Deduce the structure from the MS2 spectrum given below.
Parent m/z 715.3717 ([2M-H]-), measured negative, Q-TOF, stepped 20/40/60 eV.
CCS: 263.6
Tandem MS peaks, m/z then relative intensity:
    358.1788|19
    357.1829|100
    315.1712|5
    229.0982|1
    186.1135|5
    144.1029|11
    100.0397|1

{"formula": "C20H26N2O4", "smiles": "CC(=O)N1C=Cc2ccccc2C1CC(=O)NCC(CC(C)C)C(=O)O", "name": "2-{[2-(2-acetyl-1,2-dihydroisoquinolin-1-yl)acetamido]methyl}-4-methylpentanoic acid"}
